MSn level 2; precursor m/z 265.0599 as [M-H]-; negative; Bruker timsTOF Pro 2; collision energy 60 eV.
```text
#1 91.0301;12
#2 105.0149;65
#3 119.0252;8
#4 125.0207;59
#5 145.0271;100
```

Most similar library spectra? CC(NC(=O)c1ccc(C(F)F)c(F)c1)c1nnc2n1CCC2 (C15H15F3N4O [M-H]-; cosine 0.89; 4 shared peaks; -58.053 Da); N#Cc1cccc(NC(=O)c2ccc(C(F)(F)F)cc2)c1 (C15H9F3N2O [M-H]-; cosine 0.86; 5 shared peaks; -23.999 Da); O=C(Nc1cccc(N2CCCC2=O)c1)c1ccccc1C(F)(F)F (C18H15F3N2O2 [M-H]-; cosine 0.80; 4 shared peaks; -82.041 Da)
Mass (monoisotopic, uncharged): 266.0667
Give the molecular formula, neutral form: C13H9F3N2O
Identify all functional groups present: amide, benzene ring, pyridine, trifluoromethyl
Title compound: N-(pyridin-3-yl)-3-(trifluoromethyl)benzamide
Any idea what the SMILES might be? O=C(Nc1cccnc1)c1cccc(C(F)(F)F)c1
